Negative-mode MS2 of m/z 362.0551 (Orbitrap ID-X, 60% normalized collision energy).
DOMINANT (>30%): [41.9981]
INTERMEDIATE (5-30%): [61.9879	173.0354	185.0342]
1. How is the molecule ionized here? [M-H]-
2. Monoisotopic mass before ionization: 363.0622
3. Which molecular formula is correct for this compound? C16H14ClN3O5
4. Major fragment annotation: 173.0354 C9H5N2O2-; 41.9981 CNO-
5. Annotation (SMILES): O=C(CCl)NCc1cccc2c1C(=O)N(C1CCC(=O)NC1=O)C2=O
6. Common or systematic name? TNF-alpha-IN-1
